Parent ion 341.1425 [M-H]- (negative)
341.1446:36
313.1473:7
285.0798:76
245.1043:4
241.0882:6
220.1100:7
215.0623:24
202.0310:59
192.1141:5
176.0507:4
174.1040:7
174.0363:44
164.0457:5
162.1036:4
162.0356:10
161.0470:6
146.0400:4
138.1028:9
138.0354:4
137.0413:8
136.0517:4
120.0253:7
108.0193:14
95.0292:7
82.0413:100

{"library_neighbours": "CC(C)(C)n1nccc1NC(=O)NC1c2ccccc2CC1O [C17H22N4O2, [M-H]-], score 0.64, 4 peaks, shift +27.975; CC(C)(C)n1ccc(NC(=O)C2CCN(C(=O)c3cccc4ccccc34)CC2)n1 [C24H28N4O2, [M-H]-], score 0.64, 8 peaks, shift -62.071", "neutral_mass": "342.1492", "formula": "C18H19FN4O2", "fragments": "285.0798 C14H10FN4O2-, 202.0310 C11H5FNO2-, 174.0363 C10H5FNO-, 108.0193 C4H2N3O-, 82.0413 C3H4N3-", "groups": "amide; benzene ring; pyrazole; aryl fluoride", "smiles": "CCC(C)n1nccc1NC(=O)Cc1coc(-c2ccc(F)cc2)n1", "instrument": "Bruker timsTOF Pro 2", "collision_energy": "40 eV", "ccs": "189.5"}
